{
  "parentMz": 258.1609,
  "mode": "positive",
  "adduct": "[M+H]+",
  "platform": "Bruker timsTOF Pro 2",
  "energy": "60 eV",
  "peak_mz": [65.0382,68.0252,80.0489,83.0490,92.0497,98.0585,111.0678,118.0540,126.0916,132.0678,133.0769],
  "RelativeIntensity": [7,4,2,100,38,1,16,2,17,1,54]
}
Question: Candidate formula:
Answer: C15H19N3O
Question: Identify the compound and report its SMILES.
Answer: n1c(C)n(CCNC(=O)C2CC2C)c2ccccc12
